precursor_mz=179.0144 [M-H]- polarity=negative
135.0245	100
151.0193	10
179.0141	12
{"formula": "C9H5FO3", "fragments": "151.0193 C8H4FO2-, 135.0245 C8H4FO-", "neutral_losses": "CO (carbon monoxide) to 151.0193, CO2 (carbon dioxide) to 135.0245", "groups": "carboxylic acid; benzene ring; furan; aryl fluoride", "smiles": "c1(F)ccc2occ(C(=O)O)c2c1", "instrument": "Orbitrap ID-X", "collision_energy": "NCE 20"}
